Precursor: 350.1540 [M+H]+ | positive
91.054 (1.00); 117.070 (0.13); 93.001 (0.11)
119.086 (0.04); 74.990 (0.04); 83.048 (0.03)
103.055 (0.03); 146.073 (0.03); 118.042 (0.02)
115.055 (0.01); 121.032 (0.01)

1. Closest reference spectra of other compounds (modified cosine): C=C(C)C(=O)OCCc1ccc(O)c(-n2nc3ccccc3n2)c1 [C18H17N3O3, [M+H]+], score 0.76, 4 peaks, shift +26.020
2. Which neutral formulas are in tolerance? C11H22F3N3O6 (+1.9 ppm), C17H23N3O3S (+2.0 ppm), C14H21F6NO2 (-2.6 ppm), C20H19F4N (+3.9 ppm), C22H23NOS (-9.5 ppm); 61 CHNOPSFCl formulas within 10 ppm
3. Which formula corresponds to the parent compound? C17H23N3O3S
4. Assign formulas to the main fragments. 119.086 C9H11+, 117.070 C9H9+, 93.001 C2H5O2S+, 91.054 C7H7+, 74.990 C2H3OS+
5. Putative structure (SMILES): c1cccc(C(CC)C(=O)Nc2cnn(CCS(=O)(=O)CC)c2)c1
6. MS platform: Bruker timsTOF Pro 2
7. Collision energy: 60 eV
8. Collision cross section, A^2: 191.7
